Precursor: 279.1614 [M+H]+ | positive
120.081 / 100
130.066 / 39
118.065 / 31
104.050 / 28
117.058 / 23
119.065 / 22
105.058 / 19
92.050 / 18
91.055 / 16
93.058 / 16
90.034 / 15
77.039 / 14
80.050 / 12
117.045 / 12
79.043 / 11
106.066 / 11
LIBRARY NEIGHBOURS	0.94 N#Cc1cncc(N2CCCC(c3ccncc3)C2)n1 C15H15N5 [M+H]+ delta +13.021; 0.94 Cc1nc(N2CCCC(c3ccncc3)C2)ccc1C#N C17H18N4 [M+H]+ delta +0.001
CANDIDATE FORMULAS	C14H27FS2 (+1.1 ppm), C17H18N4 (+3.5 ppm), C14H22N4S (-8.6 ppm), C15H28Cl2 (-9.6 ppm); 16 CHNOPSFCl formulas within 10 ppm
FORMULA	C17H18N4
FRAGMENTS	130.066 C9H8N+, 120.081 C8H10N+, 118.065 C8H8N+
GROUPS	nitrile; pyridine; piperidine
SMILES	C1CCC(c2ccncc2)CN1c1nc(C)ccc1C#N
INSTRUMENT	Bruker timsTOF Pro 2
COLLISION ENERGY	60 eV
CCS	168.3
